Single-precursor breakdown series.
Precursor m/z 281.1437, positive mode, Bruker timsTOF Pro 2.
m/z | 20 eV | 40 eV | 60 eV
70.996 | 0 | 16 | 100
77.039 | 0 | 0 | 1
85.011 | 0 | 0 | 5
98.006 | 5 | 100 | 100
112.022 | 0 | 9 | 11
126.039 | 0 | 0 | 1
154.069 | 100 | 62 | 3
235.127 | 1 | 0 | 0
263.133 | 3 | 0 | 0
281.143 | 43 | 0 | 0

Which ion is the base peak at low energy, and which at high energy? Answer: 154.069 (C8H12NS+) and 98.006 (C4H4NS+), respectively.
Q: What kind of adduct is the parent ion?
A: [M+H]+
Q: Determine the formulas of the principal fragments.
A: 154.069 C8H12NS+; 98.006 C4H4NS+
Q: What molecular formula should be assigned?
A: C13H20N4OS
Q: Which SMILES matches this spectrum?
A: CC(O)Cc1cn(Cc2csc(C(C)(C)C)n2)nn1
Q: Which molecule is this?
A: 1-{1-[(2-tert-butyl-1,3-thiazol-4-yl)methyl]-1H-1,2,3-triazol-4-yl}propan-2-ol
